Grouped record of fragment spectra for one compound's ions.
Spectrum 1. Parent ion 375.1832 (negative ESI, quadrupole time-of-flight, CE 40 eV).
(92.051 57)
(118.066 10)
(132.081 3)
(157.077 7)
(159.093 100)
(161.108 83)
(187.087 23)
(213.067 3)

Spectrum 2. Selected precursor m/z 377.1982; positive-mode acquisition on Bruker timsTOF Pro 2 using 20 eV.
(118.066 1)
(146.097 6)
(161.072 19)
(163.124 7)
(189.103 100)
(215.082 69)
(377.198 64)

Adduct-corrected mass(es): 376.1905 from 375.1832 as [M-H]-, 376.1909 from 377.1982 as [M+H]+.
Question: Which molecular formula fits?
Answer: C22H24N4O2
Question: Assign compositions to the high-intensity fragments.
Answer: from the [M-H]- precursor, 187.087 C11H11N2O-; 161.108 C10H13N2-; 159.093 C10H11N2-; 118.066 C8H8N-; 92.051 C6H6N-
Question: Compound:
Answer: N-[4-(4,5-dimethyl-1,3-oxazol-2-yl)phenyl]-3-(phenylamino)pyrrolidine-1-carboxamide
Question: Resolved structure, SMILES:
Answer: Cc1nc(-c2ccc(NC(=O)N3CCC(Nc4ccccc4)C3)cc2)oc1C
